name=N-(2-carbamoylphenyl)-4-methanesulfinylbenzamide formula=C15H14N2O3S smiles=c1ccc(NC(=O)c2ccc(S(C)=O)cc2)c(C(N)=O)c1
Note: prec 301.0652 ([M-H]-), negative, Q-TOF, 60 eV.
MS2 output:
TALL | 123.999 [C6H4OS-]	220.064 [C14H8N2O-]
MEDIUM | 115.031 [C7H3N2-]	118.029 [C7H4NO-]	181.053	191.062	208.065	210.058	219.053 [C14H7N2O-]	235.050	236.058
SHORT | 76.032 [C6H4-]	82.996	92.026	92.051 [C6H6N-]	106.996 [C6H3S-]	117.045 [C7H5N2-]	143.025 [C8H3N2O-]	161.035 [C8H5N2O2-]	268.029 [C14H8N2O2S-]
CCS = 171.6
